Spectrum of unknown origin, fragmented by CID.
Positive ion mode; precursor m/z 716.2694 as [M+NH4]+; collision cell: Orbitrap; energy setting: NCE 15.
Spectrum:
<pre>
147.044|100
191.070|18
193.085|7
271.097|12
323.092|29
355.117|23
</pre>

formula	C39H38O12
name	Dadahol A
smiles	C(C=Cc1cc(OC)c(OC(COC(=O)C=Cc2ccc(O)cc2)C(O)c2ccc(O)c(OC)c2)c(OC)c1)OC(=O)C=Cc1ccc(O)cc1
reported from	Artocarpus lacucha, Artocarpus dadah
